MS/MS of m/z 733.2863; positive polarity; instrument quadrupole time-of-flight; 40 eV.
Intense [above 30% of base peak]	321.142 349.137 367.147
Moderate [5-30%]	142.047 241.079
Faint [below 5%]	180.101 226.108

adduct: [2M+H]+
formula: C18H20F2N2O4
rdbe: 9
smiles: O=C(O)C1CCC(NC(=O)C2CC(=O)N(c3ccc(F)cc3F)C2)CC1
